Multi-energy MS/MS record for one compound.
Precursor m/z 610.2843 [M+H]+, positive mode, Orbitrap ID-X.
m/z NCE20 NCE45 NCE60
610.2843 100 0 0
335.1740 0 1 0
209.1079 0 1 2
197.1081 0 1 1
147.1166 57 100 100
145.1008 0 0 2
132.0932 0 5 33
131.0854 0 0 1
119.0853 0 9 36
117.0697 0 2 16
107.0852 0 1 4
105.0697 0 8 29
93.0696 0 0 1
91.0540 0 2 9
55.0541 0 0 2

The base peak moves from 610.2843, C35H40N5O3S+, at the lowest energy to 147.1166, C11H15+, at the highest.
Formula: C35H39N5O3S
Smiles: c1cc(CCCc2nn(Cc3ccc(C(C)(C)C)cc3)c(=O)n2CC)ccc1-c1ccc(NS(=O)(=O)c2ccccc2)cn1
